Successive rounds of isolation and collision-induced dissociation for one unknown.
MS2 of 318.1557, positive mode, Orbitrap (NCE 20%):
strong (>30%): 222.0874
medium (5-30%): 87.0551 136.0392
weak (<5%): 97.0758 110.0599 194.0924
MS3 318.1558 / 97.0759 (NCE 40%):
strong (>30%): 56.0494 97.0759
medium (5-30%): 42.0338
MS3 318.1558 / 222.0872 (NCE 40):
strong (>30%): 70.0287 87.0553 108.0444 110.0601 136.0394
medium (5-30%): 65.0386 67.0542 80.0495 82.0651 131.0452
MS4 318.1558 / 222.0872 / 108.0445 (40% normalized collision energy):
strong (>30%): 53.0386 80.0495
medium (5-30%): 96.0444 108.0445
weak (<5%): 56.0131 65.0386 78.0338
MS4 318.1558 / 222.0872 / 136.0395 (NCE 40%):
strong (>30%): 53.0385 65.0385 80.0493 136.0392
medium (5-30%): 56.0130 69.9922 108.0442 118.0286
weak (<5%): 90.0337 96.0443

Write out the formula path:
C15H20N5O3+, minus C10H11N3O3 gives C5H9N2+
C15H20N5O3+, minus C5H8N2 gives C10H12N3O3+, minus C4H6N2O2 gives C6H6NO+
C15H20N5O3+, minus C5H8N2 gives C10H12N3O3+, minus C3H6N2O gives C7H6NO2+
Question: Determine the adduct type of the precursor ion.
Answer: [M+H]+
Question: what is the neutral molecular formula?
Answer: C15H19N5O3
Question: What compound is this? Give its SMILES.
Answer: O=C(NCC(c1ccco1)n1nc(C)cc1C)N1CCNC1=O
